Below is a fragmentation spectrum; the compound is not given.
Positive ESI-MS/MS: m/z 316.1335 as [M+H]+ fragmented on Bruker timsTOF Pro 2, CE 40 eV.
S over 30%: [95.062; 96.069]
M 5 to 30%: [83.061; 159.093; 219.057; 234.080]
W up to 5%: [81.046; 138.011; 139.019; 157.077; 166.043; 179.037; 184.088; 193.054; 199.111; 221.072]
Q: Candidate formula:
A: C16H18ClN5
Q: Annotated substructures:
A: aniline nitrogen, benzene ring, imidazole, pyrazole, aryl chloride
Q: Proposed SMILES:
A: CCc1c(NCc2cncn2C)cnn1-c1ccccc1Cl
